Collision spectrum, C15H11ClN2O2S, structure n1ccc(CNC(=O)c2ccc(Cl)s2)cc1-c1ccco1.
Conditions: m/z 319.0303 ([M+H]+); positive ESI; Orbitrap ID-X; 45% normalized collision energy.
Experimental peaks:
peakList:
  - [84.081, 87]
  - [102.970, 97]
  - [118.065, 71]
  - [130.065, 461]
  - [144.951, 874]
  - [145.076, 107]
  - [146.060, 380]
  - [158.060, 151]
  - [159.068, 188]
  - [162.974, 145]
  - [173.071, 999]
  - [174.079, 239]
  - [180.984, 277]
  - [201.066, 156]
  - [319.030, 961]
